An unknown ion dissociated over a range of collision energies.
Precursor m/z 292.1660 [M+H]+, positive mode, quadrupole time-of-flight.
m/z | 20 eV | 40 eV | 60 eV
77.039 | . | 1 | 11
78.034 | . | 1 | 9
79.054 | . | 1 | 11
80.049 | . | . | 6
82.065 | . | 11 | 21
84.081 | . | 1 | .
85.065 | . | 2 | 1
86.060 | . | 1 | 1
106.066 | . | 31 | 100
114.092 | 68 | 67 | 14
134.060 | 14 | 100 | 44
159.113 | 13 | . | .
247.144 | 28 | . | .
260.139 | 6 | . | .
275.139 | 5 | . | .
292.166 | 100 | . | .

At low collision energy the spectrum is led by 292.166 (C15H22N3O3+); at high energy, 106.066 (C7H8N+) takes over.
Which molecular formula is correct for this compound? C15H21N3O3. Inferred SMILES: COCC1(C(N)=O)CCCN1C(=O)Cc1cccnc1C.
